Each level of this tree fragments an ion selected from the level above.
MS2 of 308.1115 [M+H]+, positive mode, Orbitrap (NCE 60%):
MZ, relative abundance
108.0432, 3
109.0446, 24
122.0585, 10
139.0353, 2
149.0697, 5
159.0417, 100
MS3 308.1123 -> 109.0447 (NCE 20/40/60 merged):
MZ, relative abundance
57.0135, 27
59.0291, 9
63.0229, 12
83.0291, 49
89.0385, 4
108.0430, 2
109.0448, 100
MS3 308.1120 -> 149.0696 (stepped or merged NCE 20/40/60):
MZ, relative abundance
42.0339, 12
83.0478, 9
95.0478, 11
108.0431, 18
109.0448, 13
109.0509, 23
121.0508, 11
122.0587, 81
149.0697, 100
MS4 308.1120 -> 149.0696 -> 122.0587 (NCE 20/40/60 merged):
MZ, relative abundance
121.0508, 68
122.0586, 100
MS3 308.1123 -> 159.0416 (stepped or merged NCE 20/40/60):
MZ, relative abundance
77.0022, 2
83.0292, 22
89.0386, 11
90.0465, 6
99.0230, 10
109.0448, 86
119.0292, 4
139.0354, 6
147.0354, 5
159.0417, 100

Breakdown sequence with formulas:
C14H13F3N5+ -(C7H7F2N5)-> C7H6F+
C14H13F3N5+ -(C8H6F3)-> C6H7N5+ -(CHN)-> C5H6N4+
C14H13F3N5+ -(C6H7N5)-> C8H6F3+
Formula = C14H12F3N5
Smiles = Cc1cc(NCc2ccc(C(F)(F)F)cc2)n2ncnc2n1
